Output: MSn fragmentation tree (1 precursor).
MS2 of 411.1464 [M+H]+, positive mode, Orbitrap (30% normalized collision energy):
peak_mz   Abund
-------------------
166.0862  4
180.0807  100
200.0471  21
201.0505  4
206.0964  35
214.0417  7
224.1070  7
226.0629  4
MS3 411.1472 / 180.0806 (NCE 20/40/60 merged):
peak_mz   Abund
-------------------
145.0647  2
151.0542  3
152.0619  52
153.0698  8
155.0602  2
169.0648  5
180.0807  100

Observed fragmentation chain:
C23H24ClN2O3+, minus C10H14ClNO3 gives C13H10N+
Question: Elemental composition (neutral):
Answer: C23H23ClN2O3
Question: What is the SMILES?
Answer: COc1cc(NCC(O)Cn2c3ccccc3c3ccccc32)c(OC)cc1Cl
